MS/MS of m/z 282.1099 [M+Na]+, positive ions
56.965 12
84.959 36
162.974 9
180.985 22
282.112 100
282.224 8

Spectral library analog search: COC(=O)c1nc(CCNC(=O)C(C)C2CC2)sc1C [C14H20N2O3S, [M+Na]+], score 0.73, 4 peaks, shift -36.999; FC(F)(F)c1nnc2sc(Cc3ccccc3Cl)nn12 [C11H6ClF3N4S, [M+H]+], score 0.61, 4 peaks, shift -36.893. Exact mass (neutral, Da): 259.1208. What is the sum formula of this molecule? C15H17NO3. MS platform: Orbitrap ID-X, MSn scans merged into one pseudo-MS2. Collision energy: stepped or merged NCE 20/30/40/60.
